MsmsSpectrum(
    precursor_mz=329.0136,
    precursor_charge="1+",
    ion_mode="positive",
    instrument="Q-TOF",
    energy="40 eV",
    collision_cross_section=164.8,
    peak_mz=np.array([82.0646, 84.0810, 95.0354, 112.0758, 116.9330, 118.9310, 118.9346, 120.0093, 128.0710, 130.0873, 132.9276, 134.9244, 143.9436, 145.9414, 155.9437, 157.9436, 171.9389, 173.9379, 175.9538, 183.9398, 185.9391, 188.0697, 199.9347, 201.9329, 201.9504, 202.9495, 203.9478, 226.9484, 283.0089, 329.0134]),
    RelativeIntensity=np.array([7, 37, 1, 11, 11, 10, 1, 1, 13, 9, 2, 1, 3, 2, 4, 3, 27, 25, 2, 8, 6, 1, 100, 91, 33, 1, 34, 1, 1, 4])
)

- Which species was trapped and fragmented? [M+H]+
- What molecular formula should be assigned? C12H13BrN2O4
- Candidate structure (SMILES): c1[nH]c(=O)c(Br)cc1C(=O)N1CCC(C)(C(=O)O)C1
- Title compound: 1-(5-bromo-6-oxo-1,6-dihydropyridine-3-carbonyl)-3-methylpyrrolidine-3-carboxylic acid
